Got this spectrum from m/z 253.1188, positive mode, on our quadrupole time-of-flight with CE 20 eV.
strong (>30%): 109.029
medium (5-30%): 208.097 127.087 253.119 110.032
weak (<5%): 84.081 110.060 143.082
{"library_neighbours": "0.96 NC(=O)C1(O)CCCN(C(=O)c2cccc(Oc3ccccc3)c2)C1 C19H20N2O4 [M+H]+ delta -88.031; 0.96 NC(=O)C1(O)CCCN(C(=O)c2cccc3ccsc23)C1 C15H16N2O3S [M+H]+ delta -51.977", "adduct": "[M+H]+", "formula": "C12H16N2O4", "fragments": "208.097 C11H14NO3+; 127.087 C6H11N2O+; 109.029 C6H5O2+", "rdbe": "6", "smiles": "Cc1occc1C(=O)N1CCCC(O)(C(N)=O)C1"}
